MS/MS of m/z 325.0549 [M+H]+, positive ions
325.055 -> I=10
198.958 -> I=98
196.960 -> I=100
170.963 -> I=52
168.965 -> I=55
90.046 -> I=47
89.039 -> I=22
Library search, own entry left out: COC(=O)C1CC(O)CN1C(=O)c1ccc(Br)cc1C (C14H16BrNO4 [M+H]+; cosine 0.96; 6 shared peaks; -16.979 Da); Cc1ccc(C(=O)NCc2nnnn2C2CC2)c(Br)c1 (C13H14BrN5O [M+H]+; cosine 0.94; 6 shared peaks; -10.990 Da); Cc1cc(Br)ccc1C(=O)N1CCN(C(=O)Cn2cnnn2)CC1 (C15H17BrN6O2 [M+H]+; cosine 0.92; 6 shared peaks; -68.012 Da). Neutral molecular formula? C14H17BrN2O2. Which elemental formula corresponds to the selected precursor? C14H18BrN2O2+. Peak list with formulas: 196.960 C8H6BrO+, 168.965 C7H6Br+, 90.046 C7H6+, 89.039 C7H5+. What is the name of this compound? 3-bromo-N,2-dimethyl-N-(1-methyl-2-oxopyrrolidin-3-yl)benzamide. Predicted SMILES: c1ccc(Br)c(C)c1C(=O)N(C)C1CCN(C)C1=O. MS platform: Bruker timsTOF Pro 2. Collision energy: stepped 20/40/60 eV. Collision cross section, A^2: 164.5.
